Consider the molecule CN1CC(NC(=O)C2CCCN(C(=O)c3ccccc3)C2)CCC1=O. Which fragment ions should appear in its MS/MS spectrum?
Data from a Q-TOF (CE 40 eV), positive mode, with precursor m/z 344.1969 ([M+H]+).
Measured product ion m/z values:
mass/charge	intensity	ion
77.039	13	C6H5+
105.034	100	C7H5O+
112.076	7	C6H10NO+
188.108	9	C12H14NO+
216.103	3	C13H14NO2+
CCS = 175.2
